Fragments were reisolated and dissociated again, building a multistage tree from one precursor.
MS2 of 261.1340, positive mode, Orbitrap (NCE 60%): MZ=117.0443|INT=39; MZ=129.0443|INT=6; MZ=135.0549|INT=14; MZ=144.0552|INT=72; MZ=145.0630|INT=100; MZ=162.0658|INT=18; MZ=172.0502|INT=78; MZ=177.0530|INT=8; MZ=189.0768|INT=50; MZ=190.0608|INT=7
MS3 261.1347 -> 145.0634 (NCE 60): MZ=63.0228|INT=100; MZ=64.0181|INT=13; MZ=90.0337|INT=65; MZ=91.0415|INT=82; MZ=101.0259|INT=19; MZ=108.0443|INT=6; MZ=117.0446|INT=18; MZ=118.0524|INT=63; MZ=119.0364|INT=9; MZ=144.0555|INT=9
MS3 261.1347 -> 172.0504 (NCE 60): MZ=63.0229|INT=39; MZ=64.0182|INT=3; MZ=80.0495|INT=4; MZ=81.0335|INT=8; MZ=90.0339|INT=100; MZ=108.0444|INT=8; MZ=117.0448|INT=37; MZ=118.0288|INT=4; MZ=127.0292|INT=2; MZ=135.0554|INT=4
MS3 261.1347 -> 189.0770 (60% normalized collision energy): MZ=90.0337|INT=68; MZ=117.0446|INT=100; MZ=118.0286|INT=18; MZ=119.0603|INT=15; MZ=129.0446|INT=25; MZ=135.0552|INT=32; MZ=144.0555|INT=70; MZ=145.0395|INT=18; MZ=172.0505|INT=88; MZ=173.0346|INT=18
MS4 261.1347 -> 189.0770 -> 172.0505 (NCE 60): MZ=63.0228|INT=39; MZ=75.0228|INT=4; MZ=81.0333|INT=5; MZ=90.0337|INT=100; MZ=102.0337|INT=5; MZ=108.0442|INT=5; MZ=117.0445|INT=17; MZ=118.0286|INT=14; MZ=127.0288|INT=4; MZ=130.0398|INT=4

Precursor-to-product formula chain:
C13H17N4O2+ -(C5H10NO2)-> C8H7N3+
C13H17N4O2+ -(C4H11NO)-> C9H6N3O+
C13H17N4O2+ -(C4H8O)-> C9H9N4O+ -(H3N)-> C9H6N3O+
Which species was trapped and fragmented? [M+H]+. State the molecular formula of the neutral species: C13H16N4O2. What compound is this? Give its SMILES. CCC(CO)NC(=O)c1ccc2c(N)ncnc2c1.
